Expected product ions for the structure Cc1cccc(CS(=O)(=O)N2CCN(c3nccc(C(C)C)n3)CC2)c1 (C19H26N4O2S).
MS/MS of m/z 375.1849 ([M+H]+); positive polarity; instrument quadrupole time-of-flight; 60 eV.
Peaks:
strong (>30%): 105.071 [C8H9+]
medium (5-30%): 77.039 [C6H5+] 79.055 [C6H7+] 103.055 [C8H7+] 138.103 [C7H12N3+]
weak (<5%): 123.080 149.096 150.103 [C8H12N3+] 164.119 [C9H14N3+]
CCS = 187.2
